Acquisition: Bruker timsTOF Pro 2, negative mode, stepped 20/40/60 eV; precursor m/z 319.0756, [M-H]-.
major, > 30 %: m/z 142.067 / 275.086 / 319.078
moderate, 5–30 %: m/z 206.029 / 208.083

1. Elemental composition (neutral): C15H16N2O4S
2. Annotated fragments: 275.086 C14H15N2O2S-; 206.029 C10H8NO2S-; 142.067 C10H8N-
3. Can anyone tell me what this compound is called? 1-[(3-methylquinolin-8-yl)sulfonyl]pyrrolidine-3-carboxylic acid
4. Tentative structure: Cc1cnc2c(S(=O)(=O)N3CCC(C(=O)O)C3)cccc2c1
